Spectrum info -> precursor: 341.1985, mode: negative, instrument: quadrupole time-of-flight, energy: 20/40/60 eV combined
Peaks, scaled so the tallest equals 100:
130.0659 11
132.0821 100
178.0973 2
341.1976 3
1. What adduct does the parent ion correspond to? [M-H]-
2. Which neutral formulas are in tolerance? C19H26N4O2 (+0.6 ppm), C19H34OS2 (+2.0 ppm), C16H30ClF3N2 (+2.4 ppm), C12H31FN6S2 (+6.5 ppm), C15H32ClFN2O3 (-8.1 ppm); 32 CHNOPSFCl formulas within 10 ppm
3. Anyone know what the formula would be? C19H26N4O2
4. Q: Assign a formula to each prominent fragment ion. 132.0821 C9H10N-, 130.0659 C9H8N-
5. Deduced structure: CCC(C)n1ncc(NC(=O)N2CCOCC2c2ccccc2)c1C
